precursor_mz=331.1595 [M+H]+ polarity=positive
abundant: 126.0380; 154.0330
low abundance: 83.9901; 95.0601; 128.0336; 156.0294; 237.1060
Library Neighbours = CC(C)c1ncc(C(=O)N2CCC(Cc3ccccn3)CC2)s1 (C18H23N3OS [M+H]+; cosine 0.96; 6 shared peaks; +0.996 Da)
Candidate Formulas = C12H25F2N2O4P (+0.7 ppm), C9H24ClFN8S (+1.5 ppm), C17H22N4OS (+2.4 ppm), C13H27FO6S (+3.0 ppm), C9H26N6O3S2 (+4.4 ppm); 46 CHNOPSFCl formulas within 10 ppm
Formula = C17H22N4OS
Precursor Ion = C17H23N4OS+
Smiles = CCCc1ncc(C(=O)N2CCC(Nc3cccnc3)CC2)s1
Instrument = Bruker timsTOF Pro 2
Collision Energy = 40 eV
Ccs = 185.0
